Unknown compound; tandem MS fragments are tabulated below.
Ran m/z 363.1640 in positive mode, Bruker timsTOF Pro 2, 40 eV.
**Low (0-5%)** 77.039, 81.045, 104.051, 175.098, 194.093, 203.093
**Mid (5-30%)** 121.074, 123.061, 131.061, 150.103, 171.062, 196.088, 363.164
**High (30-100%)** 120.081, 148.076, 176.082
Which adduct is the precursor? [M+H]+. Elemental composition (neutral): C18H20F2N4O2. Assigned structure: Cc1ccc(OC(F)F)c(CNC(=O)c2ccc(N3CCCC3)nn2)c1.
